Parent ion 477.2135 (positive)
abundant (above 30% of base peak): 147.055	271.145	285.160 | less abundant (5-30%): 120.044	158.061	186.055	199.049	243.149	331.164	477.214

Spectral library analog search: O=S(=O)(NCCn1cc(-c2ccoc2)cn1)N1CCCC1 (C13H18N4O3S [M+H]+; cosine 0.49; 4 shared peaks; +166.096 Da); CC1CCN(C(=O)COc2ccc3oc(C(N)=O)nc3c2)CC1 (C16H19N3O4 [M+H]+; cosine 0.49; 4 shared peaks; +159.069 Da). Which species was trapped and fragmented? [M+H]+. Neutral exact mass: 476.2060. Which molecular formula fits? C26H28N4O5. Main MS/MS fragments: 285.160 C17H21N2O2+; 271.145 C16H19N2O2+; 243.149 C15H19N2O+; 147.055 C8H7N2O+; 120.044 C7H6NO+. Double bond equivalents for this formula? 15. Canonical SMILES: COC(=O)C(CC1(O)c2ccccc2N2C(=O)C(CC(C)C)NC21)n1cnc2ccccc2c1=O. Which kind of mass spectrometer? Orbitrap ID-X. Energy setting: 30% (normalized).
